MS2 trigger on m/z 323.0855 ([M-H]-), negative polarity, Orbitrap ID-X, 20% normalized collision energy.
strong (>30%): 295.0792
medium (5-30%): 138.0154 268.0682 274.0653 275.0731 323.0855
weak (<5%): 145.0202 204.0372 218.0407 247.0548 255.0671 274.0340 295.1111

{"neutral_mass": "324.0935", "formula": "C16H10F2N6", "precursor_ion": "C16H9F2N6-", "smiles": "c1(F)cc(F)cc(-c2[nH]ncc2-c2nnnn2-c2ccccc2)c1"}
